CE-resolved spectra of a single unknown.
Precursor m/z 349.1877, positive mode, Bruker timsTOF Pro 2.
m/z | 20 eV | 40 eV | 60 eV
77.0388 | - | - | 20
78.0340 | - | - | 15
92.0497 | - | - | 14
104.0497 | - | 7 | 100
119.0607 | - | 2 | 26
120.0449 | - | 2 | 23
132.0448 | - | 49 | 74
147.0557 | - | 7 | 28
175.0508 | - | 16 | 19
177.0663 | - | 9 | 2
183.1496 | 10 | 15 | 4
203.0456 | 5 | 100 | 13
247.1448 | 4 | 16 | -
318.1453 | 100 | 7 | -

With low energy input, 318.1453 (C16H20N3O4+) is the prominent product ion; with high energy input, 104.0497 (C7H6N+) is.
Adduct	[M+H]+
Fragments	318.1453 C16H20N3O4+; 247.1448 C14H19N2O2+; 203.0456 C10H7N2O3+; 175.0508 C9H7N2O2+; 147.0557 C8H7N2O+; 132.0448 C8H6NO+; 120.0449 C7H6NO+; 119.0607 C7H7N2+
Formula	C17H24N4O4
Smiles	CNC(=O)NC(=O)CNc1cccc(C(=O)N2CCC(CO)CC2)c1
